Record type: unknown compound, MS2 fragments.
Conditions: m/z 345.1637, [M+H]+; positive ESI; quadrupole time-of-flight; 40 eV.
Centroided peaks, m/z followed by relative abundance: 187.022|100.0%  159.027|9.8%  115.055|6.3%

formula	C19H24N2O2S
smiles	C1CC(N(C)CCO)CCN1C(=O)c1cscc1-c1ccccc1
